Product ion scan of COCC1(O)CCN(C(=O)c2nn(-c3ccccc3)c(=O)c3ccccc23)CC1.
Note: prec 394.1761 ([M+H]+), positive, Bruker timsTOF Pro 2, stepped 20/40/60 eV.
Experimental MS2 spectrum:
249.0664 | 100
221.0716 | 84
376.1665 | 55
344.1403 | 32
93.0339 | 29
394.1764 | 23
278.0929 | 20
65.0388 | 13
130.0292 | 13
96.0812 | 7
193.0743 | 7
205.0765 | 7
129.0452 | 5
102.0343 | 5
192.0683 | 4
77.0389 | 4
166.0670 | 3
165.0701 | 3
266.0933 | 2
